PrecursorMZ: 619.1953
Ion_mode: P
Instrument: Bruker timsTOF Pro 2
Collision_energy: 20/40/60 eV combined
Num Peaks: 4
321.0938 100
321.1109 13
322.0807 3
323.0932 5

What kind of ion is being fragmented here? [2M+Na]+
Theoretical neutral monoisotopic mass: 298.1041
Anyone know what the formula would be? C13H13F3N4O
Total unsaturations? 8
